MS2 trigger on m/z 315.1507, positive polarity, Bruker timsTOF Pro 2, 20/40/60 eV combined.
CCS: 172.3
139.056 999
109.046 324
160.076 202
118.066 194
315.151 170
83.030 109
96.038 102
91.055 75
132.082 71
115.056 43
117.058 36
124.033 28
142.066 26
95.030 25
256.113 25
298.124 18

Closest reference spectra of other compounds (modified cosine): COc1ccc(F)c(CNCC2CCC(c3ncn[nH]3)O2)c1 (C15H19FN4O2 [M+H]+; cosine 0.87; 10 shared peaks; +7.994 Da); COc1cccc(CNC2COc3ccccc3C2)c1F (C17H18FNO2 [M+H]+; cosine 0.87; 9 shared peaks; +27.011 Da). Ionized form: [M+H]+. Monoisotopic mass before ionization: 314.1431. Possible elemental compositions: C18H19FN2O2 (+1.2 ppm), C15H20F2N2O3 (-2.5 ppm), C10H23FN4O4S (+3.2 ppm), C14H28Cl2O3 (+6.0 ppm), C14H25ClF2O3 (-8.3 ppm); 39 CHNOPSFCl formulas within 10 ppm. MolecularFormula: C18H19FN2O2. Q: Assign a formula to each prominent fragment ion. 139.056 C8H8FO+, 109.046 C7H6F+, 96.038 C6H5F+, 83.030 C5H4F+. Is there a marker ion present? 109.046 = fluorobenzyl. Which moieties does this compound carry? lactam; methoxy; secondary amine; benzene ring; aryl fluoride. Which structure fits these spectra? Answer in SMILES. COc1ccc(F)c(CNCC2CC(=O)Nc3ccccc32)c1.
